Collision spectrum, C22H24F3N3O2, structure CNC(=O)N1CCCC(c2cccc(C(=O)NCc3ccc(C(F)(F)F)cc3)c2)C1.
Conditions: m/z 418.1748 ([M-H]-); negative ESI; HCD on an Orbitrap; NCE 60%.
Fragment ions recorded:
41.9980 757 CNO-
145.0262 601
180.0257 499
200.0320 999
